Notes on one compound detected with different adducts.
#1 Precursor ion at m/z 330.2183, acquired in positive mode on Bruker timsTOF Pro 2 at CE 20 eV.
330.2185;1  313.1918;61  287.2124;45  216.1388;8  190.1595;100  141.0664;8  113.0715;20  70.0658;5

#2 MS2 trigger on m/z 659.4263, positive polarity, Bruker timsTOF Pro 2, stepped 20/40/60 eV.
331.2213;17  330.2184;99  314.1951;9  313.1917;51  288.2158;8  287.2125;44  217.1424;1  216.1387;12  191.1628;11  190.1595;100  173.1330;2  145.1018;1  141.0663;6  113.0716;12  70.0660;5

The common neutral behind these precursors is 329.2110 from 330.2183 as [M+H]+; 329.2095 from 659.4263 as [2M+H]+.
- From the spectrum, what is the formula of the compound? C19H27N3O2
- Note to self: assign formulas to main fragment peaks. from the [2M+H]+ precursor, 330.2184 C19H28N3O2+; 313.1917 C19H25N2O2+; 287.2125 C18H27N2O+; 216.1387 C14H18NO+; 190.1595 C13H20N+
- Write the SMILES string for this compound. Cc1cc(C)cc(C2CCN(C(=O)C3CCCN3C(N)=O)CC2)c1
- Name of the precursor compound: (2S)-2-[4-(3,5-dimethylphenyl)piperidine-1-carbonyl]pyrrolidine-1-carboxamide
